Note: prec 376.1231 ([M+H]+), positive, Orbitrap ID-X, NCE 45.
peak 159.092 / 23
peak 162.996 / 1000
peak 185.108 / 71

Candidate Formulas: C15H20F2N3O4P (-0.3 ppm), C20H17N5OS (+1.2 ppm), C11H17F4N5O5 (-2.0 ppm), C14H20Cl2FN7 (+4.5 ppm), C13H20F3NO8 (+4.6 ppm); 53 CHNOPSFCl formulas within 5 ppm
Formula: C20H17N5OS
Fragments: 185.108 C12H13N2+; 162.996 C7H3N2OS+
Groups: amide; benzene ring; imidazole
Smiles: O=C(c1ccc2nsnc2c1)N1CC(n2c(C3CC3)nc3ccccc32)C1
